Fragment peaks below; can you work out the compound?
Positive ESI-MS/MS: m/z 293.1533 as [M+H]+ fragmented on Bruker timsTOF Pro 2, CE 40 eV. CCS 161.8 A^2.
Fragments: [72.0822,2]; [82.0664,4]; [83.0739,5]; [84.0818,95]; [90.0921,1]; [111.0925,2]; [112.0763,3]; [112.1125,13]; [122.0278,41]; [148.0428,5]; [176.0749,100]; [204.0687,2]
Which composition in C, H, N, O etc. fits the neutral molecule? C12H24N2O4S
Candidate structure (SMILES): CCC(O)CNC(=O)C1CCCN(S(=O)(=O)CC)C1
Best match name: 1-(ethanesulfonyl)-N-[(2R)-2-hydroxybutyl]piperidine-3-carboxamide
